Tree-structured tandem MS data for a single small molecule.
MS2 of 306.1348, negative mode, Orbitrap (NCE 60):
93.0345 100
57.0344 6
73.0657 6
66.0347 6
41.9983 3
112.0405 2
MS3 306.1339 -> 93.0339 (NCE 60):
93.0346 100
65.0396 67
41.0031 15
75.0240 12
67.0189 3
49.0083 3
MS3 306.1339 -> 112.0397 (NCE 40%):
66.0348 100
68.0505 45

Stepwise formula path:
C16H20NO5- -(C10H15NO4)-> C6H5O-
C16H20NO5- -(C11H14O3)-> C5H6NO2-
{"adduct": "[M-H]-", "formula": "C16H21NO5", "smiles": "C(=O)(OC(C)(C)C)N1CC(Oc2ccccc2)CC1C(=O)O"}
